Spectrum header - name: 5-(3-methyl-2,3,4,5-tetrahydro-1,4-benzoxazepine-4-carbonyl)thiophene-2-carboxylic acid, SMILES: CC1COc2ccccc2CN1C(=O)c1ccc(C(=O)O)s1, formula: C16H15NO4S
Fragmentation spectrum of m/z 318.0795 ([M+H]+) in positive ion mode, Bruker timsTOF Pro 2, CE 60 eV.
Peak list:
over 30%: 82.996 [C4H3S+], 110.991 [C5H3OS+], 154.980 [C6H3O3S+]. up to 5%: 77.040 [C6H5+], 110.007 [C5H4NS+], 153.996 [C6H4NO2S+].
